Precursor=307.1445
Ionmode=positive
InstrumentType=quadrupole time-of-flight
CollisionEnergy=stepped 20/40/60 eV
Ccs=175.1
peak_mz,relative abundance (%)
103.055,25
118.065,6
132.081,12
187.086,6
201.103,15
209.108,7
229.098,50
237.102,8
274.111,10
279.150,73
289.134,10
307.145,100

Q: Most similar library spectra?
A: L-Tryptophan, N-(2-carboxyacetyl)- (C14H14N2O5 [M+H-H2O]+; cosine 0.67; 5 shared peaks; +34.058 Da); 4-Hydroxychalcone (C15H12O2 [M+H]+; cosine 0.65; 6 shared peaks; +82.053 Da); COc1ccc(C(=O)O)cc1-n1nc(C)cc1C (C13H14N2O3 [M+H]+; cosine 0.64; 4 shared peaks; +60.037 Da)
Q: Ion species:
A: [M+H-CH3OH]+
Q: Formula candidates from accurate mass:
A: C20H22N2O3 (+1.2 ppm), C12H23F5N2O3 (+1.6 ppm), C19H27ClO3 (-4.2 ppm), C18H21F3N2O (+8.4 ppm); 45 CHNOPSFCl formulas within 10 ppm
Q: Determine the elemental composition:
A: C20H22N2O3
Q: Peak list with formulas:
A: 279.150 C18H19N2O+, 229.098 C13H13N2O2+, 201.103 C12H13N2O+, 132.081 C9H10N+, 103.055 C8H7+
Q: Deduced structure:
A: COC(C)(C(=O)Nc1ccc2c(c1)CCCC(=O)N2)c1ccccc1
